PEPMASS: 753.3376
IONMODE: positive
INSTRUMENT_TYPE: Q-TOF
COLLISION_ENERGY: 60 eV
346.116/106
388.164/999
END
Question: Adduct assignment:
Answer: [2M+Na]+
Question: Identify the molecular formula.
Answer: C21H23N3O3
Question: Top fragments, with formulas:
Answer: 388.164 C21H23N3NaO3+; 346.116 C18H17N3NaO3+
Question: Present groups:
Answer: amide, benzene ring, pyridine, piperidine
Question: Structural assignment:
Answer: CC(C)Oc1cccc(C(=O)N2CCCCC2c2nc3ccccc3o2)n1
Question: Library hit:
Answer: 2-{1-[6-(propan-2-yloxy)pyridine-2-carbonyl]piperidin-2-yl}-1,3-benzoxazole
